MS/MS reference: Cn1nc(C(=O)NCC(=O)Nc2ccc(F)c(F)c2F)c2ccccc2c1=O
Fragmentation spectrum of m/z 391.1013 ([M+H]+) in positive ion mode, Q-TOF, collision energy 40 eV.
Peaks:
102.0340 54
130.0292 769 C8H4NO+
131.0600 52 C8H7N2+
132.0466 21
148.0361 70 C6H5F3N+
159.0561 519
160.0393 123
161.0716 121
173.0718 25
187.0507 999 C10H7N2O2+
216.0778 575
Ion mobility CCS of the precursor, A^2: 195.2
